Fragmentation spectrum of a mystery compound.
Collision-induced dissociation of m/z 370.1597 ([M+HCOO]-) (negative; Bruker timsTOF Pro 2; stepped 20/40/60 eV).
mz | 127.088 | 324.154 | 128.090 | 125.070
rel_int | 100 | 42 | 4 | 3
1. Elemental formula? C16H21F2N3O2
2. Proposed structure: CNC(=O)C1CCCN1C(=O)NCC(C)c1ccc(F)c(F)c1
3. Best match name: N1-[2-(3,4-difluorophenyl)propyl]-N2-methylpyrrolidine-1,2-dicarboxamide
